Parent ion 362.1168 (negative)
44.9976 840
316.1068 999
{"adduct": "[M+Cl]-", "formula": "C19H21NO4", "precursor_ion": "C19H21ClNO4-", "instrument": "Orbitrap ID-X", "collision_energy": "stepped or merged NCE 15/20/60"}
